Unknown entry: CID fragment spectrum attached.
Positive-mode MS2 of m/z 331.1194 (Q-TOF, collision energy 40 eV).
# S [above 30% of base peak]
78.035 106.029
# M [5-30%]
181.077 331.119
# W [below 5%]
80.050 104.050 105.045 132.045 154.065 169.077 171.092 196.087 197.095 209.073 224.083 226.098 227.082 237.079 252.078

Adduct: [M+H]+
Formula: C19H14N4O2
Name: N-[3-(furan-3-yl)-1-phenyl-1H-pyrazol-5-yl]pyridine-3-carboxamide
Smiles: O=C(Nc1cc(-c2ccoc2)nn1-c1ccccc1)c1cccnc1
